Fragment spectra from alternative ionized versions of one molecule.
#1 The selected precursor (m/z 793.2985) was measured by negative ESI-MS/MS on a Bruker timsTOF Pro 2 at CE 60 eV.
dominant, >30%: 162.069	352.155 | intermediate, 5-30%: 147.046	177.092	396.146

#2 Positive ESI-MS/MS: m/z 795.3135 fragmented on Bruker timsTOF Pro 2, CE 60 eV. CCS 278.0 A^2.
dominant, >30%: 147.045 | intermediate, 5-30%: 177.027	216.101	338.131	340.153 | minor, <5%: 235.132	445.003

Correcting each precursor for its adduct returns 397.1529 from 793.2985 as [2M-H]-, 397.1531 from 795.3135 as [2M+H]+.
Q: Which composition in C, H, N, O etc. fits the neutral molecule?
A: C22H23NO6
Q: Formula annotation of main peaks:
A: from the [2M-H]- precursor, 396.146 C22H22NO6-; 352.155 C21H22NO4-; 177.092 C11H13O2-; 162.069 C10H10O2-; 147.046 C9H7O2-
Q: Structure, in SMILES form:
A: c12cc(C(=O)N3CCc4cc(OC)c(OC)cc4C3CC(=O)O)ccc1OCC2
